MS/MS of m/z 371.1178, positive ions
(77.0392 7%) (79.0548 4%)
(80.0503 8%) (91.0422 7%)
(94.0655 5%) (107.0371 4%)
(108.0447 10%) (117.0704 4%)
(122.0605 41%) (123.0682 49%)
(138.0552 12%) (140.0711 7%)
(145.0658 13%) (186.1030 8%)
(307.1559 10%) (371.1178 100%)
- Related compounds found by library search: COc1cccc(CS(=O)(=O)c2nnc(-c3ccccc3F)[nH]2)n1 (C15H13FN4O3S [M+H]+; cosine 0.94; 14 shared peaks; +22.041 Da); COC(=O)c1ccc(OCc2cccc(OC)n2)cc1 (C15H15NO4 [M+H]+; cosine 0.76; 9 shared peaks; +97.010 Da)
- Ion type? [M+H]+
- Identify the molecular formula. C18H18N4O3S
- Assigned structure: COc1cccc(CS(=O)(=O)c2nc(-c3ccc4c(c3)CCC4)n[nH]2)n1
- Which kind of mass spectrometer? Bruker timsTOF Pro 2
- Which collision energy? stepped 20/40/60 eV
- CCS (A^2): 188.6
